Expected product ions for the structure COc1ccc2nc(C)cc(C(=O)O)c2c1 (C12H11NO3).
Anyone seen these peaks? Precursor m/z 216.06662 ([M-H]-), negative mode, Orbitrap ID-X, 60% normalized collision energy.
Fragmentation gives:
• peak 114.03436 4.0
• peak 142.02953 69.8
• peak 142.06581 4.2
• peak 147.03229 4.0
• peak 157.05301 100.0
• peak 158.06088 18.1
• peak 160.04022 26.7
• peak 174.01978 4.2
